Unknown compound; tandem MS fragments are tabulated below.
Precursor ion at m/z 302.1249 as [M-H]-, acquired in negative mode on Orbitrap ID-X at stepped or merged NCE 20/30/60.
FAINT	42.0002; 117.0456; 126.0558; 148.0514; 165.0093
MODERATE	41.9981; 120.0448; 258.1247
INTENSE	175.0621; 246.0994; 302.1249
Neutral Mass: 303.1331
Precursor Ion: C14H16N5O3-
Fragments: 246.0994 C11H12N5O2-, 175.0621 C8H7N4O-, 126.0558 C6H8NO2-, 120.0448 C7H6NO-, 41.9981 CNO-
Diagnostic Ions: 41.9981 = cyanate
Formula: C14H17N5O3
Rdbe: 9
Groups: amide, benzene ring
Smiles: CCC(=O)NC(C)C(=O)Nc1cccc(-c2n[nH]c(=O)[nH]2)c1
